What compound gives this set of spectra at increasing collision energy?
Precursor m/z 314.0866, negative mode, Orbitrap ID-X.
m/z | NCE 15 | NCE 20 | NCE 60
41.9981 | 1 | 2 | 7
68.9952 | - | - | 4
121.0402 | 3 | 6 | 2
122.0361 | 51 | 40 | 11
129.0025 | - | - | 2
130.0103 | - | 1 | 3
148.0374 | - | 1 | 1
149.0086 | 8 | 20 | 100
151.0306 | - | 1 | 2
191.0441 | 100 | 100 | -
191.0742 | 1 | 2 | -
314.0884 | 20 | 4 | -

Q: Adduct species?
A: [M-H]-
Q: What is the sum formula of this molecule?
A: C12H12F3N5O2
Q: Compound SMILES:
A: Cc1cc(NC(=O)C(C)n2nc(C(F)(F)F)ccc2=O)n[nH]1
